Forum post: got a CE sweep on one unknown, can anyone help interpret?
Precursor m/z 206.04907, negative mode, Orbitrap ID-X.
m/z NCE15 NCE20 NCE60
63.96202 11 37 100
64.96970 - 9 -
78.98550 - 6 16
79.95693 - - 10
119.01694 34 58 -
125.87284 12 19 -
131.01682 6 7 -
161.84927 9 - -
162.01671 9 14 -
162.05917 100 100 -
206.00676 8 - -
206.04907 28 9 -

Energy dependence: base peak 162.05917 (C6H12NO2S-) at low CE -> 63.96202 (O2S-) at high CE.
- Ion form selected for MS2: [M-H]-
- Exercise: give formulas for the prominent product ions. 162.05917 C6H12NO2S-, 119.01694 C4H7O2S-, 79.95693 O3S-, 78.98550 CH3O2S-, 63.96202 O2S-
- MolecularFormula: C7H13NO4S
- Proposed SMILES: CN1CCS(=O)(=O)CC1CC(=O)O
